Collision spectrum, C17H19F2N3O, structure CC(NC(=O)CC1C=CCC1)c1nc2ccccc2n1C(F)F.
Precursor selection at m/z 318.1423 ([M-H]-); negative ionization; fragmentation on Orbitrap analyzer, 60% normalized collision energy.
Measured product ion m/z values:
m/e: 160.0874 143.0609 117.0453 124.0763 67.0296 58.0293 41.9981
rel_int: 999 287 158 82 65 63 30
label: [C9H10N3-] [C9H7N2-] [C7H5N2-] [C7H10NO-] - [C2H4NO-] [CNO-]
